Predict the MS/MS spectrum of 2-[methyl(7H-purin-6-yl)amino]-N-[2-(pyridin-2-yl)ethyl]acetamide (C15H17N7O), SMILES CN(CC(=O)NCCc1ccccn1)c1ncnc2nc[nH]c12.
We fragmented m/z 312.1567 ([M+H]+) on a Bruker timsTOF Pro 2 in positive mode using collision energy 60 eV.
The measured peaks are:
| m/z | rel. int. | ion |
|---|---|---|
| 94.0397 | 14 |  |
| 106.0399 | 10 |  |
| 119.0341 | 46 |  |
| 121.0517 | 18 | C5H5N4+ |
| 134.0608 | 14 | C8H8NO+ |
| 135.0669 | 48 |  |
| 162.0790 | 100 | C7H8N5+ |
| 163.0724 | 6 |  |
CCS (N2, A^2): 172.7
